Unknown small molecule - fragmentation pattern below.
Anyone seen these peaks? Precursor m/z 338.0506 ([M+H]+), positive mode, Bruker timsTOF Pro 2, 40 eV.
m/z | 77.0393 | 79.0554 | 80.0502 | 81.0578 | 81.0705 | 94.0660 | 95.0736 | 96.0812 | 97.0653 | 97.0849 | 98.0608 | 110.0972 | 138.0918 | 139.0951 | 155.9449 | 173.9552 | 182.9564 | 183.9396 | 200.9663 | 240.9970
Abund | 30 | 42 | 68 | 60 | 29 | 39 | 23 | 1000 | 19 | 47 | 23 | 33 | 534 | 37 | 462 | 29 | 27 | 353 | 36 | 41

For [M+H]+ the neutral molecule weighs 338.0506 - 1.0073 = 337.0433.
The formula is C14H16BrN3O2 (+2.2 ppm, RDBE 8).
Product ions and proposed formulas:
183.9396 C6H3BrNO+, loss of C8H14N2O
155.9449 C5H3BrN+, loss of C9H14N2O2
138.0918 C8H12NO+, loss of C6H5BrN2O
96.0812 C6H10N+, loss of C8H7BrN2O2
80.0502 C5H6N+, loss of C9H11BrN2O2
Fragment-to-structure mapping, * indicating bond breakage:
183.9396 *C(=O)c1ccc(Br)cn1
155.9449 *c1ccc(Br)cn1
138.0918 *C(C)(C)c1c(C)noc1C
80.0502 *c1ccc(*)nc1
The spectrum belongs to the C14H16BrN3O2 compound Cc1noc(C)c1C(C)(C)NC(=O)c1ccc(Br)cn1.
